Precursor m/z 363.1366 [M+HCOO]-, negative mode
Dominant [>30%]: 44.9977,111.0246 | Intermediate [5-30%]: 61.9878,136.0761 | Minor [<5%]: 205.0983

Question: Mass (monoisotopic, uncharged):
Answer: 318.1380
Question: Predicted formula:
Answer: C17H19FN2O3
Question: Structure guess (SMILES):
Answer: COc1ccc(C)cc1NC(=O)NCCOc1ccc(F)cc1
Question: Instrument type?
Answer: Orbitrap ID-X
Question: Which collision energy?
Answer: NCE 20%
